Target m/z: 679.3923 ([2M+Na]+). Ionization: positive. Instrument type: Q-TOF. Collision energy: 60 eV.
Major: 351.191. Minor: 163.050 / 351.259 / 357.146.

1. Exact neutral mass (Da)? 328.2012
2. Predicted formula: C17H24N6O
3. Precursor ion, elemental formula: C34H48N12NaO2+
